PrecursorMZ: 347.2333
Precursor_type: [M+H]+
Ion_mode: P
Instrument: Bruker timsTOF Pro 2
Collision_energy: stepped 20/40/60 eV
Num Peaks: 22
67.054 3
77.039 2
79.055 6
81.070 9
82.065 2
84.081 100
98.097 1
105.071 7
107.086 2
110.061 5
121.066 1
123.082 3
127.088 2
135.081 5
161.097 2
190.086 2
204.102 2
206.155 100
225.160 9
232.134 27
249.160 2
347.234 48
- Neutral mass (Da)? 346.2256
- What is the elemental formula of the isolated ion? C20H31N2O3+
- Annotate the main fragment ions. 232.134 C14H18NO2+; 206.155 C13H20NO+; 84.081 C5H10N+
- What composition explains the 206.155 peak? C13H20NO+
- Mass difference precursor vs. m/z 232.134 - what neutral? C6H13NO
- Diagnostic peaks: 84.081 = tetrahydropyridinium (piperidine type)
- What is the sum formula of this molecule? C20H30N2O3
- Rings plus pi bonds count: 7
- Groups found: alcohol; urea; benzene ring; piperidine
- Report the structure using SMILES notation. Cc1ccc(C)c(OC2CCN(C(=O)NC3CCC(O)CC3)CC2)c1
